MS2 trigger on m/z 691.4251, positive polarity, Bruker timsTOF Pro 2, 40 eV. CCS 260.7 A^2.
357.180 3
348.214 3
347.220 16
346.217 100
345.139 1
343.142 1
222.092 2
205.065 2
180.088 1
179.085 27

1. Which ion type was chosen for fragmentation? [2M+H]+
2. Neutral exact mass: 345.2086
3. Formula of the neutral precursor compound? C16H31N3O3S
4. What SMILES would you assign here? C1(CC(C)NC(=O)N2CCC(CS(N)(=O)=O)CC2)CCCCC1
